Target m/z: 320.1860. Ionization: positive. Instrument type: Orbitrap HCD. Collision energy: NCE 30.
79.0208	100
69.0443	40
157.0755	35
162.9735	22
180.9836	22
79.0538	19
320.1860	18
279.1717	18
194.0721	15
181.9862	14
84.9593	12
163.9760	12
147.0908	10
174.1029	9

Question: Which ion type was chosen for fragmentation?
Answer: [M+H-H2O]+
Question: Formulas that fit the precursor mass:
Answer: C11H27N7O3S (-1.0 ppm), C14H23F4N5 (+1.0 ppm), C18H27NO5 (+1.1 ppm), C15H28FNO6 (-2.3 ppm), C19H23N5O (-2.9 ppm); 12 CHNOPSFCl formulas within 5 ppm
Question: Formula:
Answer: C19H23N5O
Question: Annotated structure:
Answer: OC1CC(Cn2cccn2)CC1NCc1ccnn1-c1ccccc1
